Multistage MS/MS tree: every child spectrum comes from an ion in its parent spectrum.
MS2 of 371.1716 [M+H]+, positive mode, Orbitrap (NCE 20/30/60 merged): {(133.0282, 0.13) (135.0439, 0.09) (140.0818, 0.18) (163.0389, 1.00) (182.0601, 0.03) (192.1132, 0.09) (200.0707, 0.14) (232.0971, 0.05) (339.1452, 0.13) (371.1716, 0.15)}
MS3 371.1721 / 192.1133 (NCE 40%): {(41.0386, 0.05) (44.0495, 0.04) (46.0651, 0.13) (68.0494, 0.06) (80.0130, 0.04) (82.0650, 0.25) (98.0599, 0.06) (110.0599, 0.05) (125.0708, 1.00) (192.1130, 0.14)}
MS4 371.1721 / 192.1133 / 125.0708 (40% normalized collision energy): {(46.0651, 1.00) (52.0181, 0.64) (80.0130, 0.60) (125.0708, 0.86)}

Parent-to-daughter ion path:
C19H23N4O4+, minus C9H9NO3 gives C10H14N3O+
1. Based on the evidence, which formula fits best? C19H22N4O4
2. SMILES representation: c1ccc(C(=O)N2CCC(Oc3ccc(N(C)C)nn3)C2)c(C(=O)OC)c1
